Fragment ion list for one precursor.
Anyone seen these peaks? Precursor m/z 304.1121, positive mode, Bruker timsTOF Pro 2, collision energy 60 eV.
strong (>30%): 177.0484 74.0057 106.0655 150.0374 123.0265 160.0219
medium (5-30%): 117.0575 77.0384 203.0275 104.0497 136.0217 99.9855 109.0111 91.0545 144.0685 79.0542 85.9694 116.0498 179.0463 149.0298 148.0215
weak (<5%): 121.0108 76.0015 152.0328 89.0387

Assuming [M+H]+, subtracting the adduct gives 304.1121 - 1.0073 = 303.1048 Da for the neutral.
The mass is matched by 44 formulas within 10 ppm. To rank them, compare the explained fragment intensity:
C8H14FN9OS +7.3 ppm, 99%
C15H17N3O2S +2.2 ppm, 98%
C12H18FN3O3S -1.5 ppm, 87%
Candidate C15H17N3O2S preferred (+2.2 ppm, RDBE 9); candidates such as C8H14FN9OS achieve the same coverage only with more heteroatom kinds.
Breaking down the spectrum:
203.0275 C10H7N2OS+, loss of C5H11NO
177.0484 C9H9N2S+, loss of C6H9NO2
160.0219 C9H6NS+, loss of C6H12N2O2
79.0542 C6H7+, loss of C9H11N3O2S
77.0384 C6H5+, loss of C9H13N3O2S; phenyl
Identified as 1-(oxan-3-yl)-3-(3-phenyl-1,2-thiazol-5-yl)urea (C15H17N3O2S); SMILES: O=C(Nc1cc(-c2ccccc2)ns1)NC1CCCOC1
